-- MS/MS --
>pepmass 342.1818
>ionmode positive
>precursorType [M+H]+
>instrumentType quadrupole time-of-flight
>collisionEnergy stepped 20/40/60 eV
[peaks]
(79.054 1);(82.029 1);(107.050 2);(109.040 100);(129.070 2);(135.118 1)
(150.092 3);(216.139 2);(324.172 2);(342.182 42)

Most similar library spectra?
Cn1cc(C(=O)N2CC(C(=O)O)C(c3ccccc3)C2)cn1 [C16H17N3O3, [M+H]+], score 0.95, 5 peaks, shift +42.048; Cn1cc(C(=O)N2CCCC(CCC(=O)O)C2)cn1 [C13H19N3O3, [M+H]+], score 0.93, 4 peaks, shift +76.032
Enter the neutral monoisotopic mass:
341.1739
So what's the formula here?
C19H23N3O3
What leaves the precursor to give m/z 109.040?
C14H19NO2
Candidate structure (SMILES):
Cn1cc(C(=O)N2CCC(C(CC(=O)O)c3ccccc3)CC2)cn1
